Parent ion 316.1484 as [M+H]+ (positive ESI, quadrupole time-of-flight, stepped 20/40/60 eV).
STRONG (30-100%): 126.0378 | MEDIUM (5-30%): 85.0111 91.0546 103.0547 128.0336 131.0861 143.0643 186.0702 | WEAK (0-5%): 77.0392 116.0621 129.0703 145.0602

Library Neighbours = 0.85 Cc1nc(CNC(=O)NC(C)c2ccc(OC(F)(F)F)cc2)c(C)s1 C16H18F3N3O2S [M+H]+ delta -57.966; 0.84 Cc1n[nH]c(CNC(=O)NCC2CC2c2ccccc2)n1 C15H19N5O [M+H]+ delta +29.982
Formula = C17H21N3OS
Smiles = C1CCC1(NC(=O)NC(C)c1csc(C)n1)c1ccccc1
Name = 1-[1-(2-methyl-1,3-thiazol-4-yl)ethyl]-3-(1-phenylcyclobutyl)urea
